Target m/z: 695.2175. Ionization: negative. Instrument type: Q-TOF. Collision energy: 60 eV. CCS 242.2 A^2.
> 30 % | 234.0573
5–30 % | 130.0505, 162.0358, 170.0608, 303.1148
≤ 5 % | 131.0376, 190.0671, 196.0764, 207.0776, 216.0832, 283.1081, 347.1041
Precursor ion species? [2M-H]-. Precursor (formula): C34H33F2N4O10-. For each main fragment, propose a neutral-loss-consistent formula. 303.1148 C16H16FN2O3-, 162.0358 C9H5FNO-, 130.0505 C5H8NO3-. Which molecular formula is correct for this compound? C17H17FN2O5. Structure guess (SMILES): O=C(O)C1COCCN1C(=O)CCc1ncc(-c2ccccc2F)o1. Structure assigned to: 4-{3-[5-(2-fluorophenyl)-1,3-oxazol-2-yl]propanoyl}morpholine-3-carboxylic acid.
